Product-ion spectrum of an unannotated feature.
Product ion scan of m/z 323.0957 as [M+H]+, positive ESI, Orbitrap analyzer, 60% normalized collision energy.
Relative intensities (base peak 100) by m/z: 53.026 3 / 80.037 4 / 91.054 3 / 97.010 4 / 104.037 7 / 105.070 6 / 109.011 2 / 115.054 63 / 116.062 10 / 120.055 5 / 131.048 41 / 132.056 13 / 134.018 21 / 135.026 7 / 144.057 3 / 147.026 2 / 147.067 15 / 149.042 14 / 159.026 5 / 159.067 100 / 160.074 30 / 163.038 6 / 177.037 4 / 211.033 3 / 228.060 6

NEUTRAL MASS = 322.0888
PRECURSOR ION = C17H15N4OS+
FORMULA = C17H14N4OS
GROUPS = aniline nitrogen, pyridine, furan, thiophene, pyrimidine
SMILES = c1coc(C(CNc2ncnc3ncccc23)c2ccsc2)c1
